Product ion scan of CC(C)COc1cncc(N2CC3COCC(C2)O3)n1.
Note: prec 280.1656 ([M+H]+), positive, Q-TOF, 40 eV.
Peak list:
224.104 100
128.071 12
196.109 9
138.067 7
150.067 5
124.051 4
110.072 4
122.072 4
96.056 3
97.040 2
95.061 2
195.078 2
Ion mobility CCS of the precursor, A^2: 168.2
